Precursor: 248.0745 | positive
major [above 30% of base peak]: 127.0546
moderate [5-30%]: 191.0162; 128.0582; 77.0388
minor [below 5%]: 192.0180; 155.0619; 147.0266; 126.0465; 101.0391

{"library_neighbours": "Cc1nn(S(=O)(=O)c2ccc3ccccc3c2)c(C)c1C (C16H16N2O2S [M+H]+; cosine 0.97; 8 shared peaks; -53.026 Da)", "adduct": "[M+H-H2O]+", "formula": "C13H15NO3S", "smiles": "CC(O)CNS(=O)(=O)c1ccc2ccccc2c1", "instrument": "Bruker timsTOF Pro 2", "collision_energy": "stepped 20/40/60 eV", "ccs": "150.2"}
